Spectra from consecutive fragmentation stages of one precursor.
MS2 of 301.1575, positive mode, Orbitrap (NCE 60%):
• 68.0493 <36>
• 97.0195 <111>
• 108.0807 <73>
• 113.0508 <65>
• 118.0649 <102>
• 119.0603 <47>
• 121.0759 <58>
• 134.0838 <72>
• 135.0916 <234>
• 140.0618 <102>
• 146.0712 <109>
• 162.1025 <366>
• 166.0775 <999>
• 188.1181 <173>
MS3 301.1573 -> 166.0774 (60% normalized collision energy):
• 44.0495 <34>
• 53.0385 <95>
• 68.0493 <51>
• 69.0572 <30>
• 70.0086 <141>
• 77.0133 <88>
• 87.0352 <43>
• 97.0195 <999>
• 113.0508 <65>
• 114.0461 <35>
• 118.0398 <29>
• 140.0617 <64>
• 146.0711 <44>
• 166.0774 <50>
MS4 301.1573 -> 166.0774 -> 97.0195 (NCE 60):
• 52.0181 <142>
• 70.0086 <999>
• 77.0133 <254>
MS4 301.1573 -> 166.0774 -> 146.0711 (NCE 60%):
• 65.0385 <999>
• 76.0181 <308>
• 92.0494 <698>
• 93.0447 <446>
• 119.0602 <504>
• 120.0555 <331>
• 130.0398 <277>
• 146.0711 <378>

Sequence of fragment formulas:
C15H18FN6+ -(C7H9N3)-> C8H9FN3+ -(C4H7N)-> C4H2FN2+
C15H18FN6+ -(C7H9N3)-> C8H9FN3+ -(FH)-> C8H8N3+
- PRECURSOR_TYPE: [M+H]+
- Proposed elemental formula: C15H17FN6
- Structure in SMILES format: Fc1cncnc1N1CCN(c2cc(C3CC3)ncn2)CC1
